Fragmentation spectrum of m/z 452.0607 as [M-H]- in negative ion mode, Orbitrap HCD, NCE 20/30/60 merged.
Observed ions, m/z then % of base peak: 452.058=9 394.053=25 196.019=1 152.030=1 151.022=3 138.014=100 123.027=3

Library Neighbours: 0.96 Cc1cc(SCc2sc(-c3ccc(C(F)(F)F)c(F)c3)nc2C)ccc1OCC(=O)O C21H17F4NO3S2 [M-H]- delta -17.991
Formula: C21H18F3NO3S2
Fragments: 138.014 C7H6OS-, 123.027 C7H7S-
Rdbe: 12
Class: Phenoxyacetic acid derivatives
Groups: carboxylic acid, thioether, benzene ring, thiazole, trifluoromethyl
Smiles: Cc1cc(SCc2sc(-c3ccc(C(F)(F)F)cc3)nc2C)ccc1OCC(=O)O
